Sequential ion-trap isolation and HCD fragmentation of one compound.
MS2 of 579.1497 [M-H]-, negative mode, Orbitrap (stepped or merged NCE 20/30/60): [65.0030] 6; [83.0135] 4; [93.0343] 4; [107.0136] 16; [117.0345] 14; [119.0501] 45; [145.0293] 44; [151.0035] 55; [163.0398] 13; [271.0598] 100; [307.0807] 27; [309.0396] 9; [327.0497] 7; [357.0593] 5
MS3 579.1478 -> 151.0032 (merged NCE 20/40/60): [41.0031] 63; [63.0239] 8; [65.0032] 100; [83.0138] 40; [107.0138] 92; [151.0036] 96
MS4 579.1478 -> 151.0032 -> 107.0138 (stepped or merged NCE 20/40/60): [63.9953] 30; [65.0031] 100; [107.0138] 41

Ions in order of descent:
C30H27O12- -(C23H24O8)-> C7H3O4- -(CO2)-> C6H3O2-
FORMULA: C30H28O12
NAME: 7-[3-O-(4-Hydroxycinnamoyl)-beta-D-glucopyranosyloxy]-4',5-dihydroxyflavanone
SMILES: O=C(C=Cc1ccc(O)cc1)OC1C(O)C(CO)OC(Oc2cc(O)c3c(c2)OC(c2ccc(O)cc2)CC3=O)C1O
MAIN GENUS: Mabea
